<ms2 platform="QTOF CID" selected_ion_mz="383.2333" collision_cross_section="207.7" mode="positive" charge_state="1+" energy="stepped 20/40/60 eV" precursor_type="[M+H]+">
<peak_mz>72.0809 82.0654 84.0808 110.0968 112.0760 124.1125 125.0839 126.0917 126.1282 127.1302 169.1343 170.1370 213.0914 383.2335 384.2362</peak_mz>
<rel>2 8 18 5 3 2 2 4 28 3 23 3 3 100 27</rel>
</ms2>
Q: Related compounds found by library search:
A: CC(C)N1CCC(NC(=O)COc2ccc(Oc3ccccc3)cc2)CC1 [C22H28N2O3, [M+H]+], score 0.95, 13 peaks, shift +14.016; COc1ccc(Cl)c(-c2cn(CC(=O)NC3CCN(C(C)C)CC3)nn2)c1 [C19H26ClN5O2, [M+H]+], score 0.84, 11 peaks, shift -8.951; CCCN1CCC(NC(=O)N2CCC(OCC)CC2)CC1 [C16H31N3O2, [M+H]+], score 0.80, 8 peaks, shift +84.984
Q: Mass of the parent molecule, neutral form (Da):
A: 382.2256
Q: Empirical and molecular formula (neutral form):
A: C23H30N2O3
Q: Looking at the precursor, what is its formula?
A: C23H31N2O3+
Q: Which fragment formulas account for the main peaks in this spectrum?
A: 213.0914 C14H13O2+, 169.1343 C9H17N2O+, 126.1282 C8H16N+, 126.0917 C7H12NO+, 110.0968 C7H12N+, 84.0808 C5H10N+, 82.0654 C5H8N+
Q: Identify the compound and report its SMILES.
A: Cc1ccc(Oc2ccc(OCC(=O)NC3CCN(C(C)C)CC3)cc2)cc1
